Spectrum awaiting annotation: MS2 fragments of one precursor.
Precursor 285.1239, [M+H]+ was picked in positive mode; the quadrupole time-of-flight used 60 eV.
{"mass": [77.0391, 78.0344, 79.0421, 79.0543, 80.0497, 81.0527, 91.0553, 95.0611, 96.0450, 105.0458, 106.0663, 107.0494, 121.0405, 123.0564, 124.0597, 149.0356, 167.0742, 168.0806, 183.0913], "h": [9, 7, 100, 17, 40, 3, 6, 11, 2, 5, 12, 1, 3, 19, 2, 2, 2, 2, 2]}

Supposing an [M+H]+ ion, M works out to 285.1239 - 1.0073 = 284.1166 Da.
Mass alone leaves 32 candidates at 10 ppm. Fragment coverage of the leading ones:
C9H16N8OS -0.5 ppm, 97%
C16H16N2O3 +1.9 ppm, 98%
C13H17FN2O4 -2.2 ppm, 98%
C10H17N6O2P +5.5 ppm, 97%
C9H13FN8O2 +7.3 ppm, 97%
Equal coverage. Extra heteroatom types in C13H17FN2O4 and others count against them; C16H16N2O3 stands (+1.9 ppm, RDBE 10).
How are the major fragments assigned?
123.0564 C6H7N2O+, loss of C10H10O2
106.0663 C7H8N+, loss of C9H9NO3
80.0497 C5H6N+, loss of C11H11NO3
79.0543 C6H7+, loss of C10H10N2O3
79.0421 C5H5N+, loss of C11H12NO3
Result: 2-methyl-3-phenyl-3-[(pyridin-4-yl)formamido]propanoic acid | C16H16N2O3 | CC(C(=O)O)C(NC(=O)c1ccncc1)c1ccccc1
